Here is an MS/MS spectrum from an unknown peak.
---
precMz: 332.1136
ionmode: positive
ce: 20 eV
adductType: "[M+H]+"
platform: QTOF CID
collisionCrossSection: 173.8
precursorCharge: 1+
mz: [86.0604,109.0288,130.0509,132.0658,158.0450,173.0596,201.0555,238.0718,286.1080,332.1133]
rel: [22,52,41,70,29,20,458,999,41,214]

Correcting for [M+H]+, the parent compound comes out at 332.1136 - 1.0073 = 331.1063 Da.
Q: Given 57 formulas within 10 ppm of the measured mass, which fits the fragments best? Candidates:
C10H17N7O4S +0.2 ppm, 98%
C17H17NO6 +2.2 ppm, 98%
C11H18N5O5P +5.3 ppm, 98%
Equal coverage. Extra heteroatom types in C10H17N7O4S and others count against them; C17H17NO6 stands (+2.2 ppm, RDBE 10).
Top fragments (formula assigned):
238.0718 C11H12NO5+, loss of C6H6O
201.0555 C12H9O3+, loss of C5H9NO3
132.0658 C5H10NO3+, loss of C12H8O3
130.0509 C5H8NO3+, loss of C12H10O3
109.0288 C6H5O2+, loss of C11H13NO4
Fragment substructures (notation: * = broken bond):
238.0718 *Cc1ccoc1C(=O)N1CCOC(C(=O)O)C1
201.0555 *C(=O)c1occc1COc1ccccc1
132.0658 *N1CCOC(C(=O)O)C1
130.0509 *N1CCOC(C(=O)O)C1
Note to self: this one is O=C(O)C1CN(C(=O)c2occc2COc2ccccc2)CCO1, C17H17NO6.
